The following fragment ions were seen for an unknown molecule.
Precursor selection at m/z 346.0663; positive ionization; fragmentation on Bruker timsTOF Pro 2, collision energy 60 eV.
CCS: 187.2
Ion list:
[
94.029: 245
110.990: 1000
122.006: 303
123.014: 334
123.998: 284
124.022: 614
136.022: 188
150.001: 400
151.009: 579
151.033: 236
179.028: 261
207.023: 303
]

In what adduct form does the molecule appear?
[M+H]+
Empirical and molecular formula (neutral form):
C16H12FN3O3S
Suggested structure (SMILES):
O=C(CNC(=O)c1cnc(-c2ccco2)s1)Nc1ccc(F)cc1
